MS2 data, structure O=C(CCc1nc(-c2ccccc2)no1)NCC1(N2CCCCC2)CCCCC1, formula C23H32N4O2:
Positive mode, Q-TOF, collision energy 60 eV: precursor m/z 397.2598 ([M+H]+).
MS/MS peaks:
86.0966	999
95.0862	519
100.0399	299
119.0609	217
173.0715	207
130.0658	134
67.0545	126
72.0446	120
93.0704	80
77.0386	60
82.0285	40
145.0767	39
156.0441	35
112.1124	33
69.0696	31
CCS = 189.9
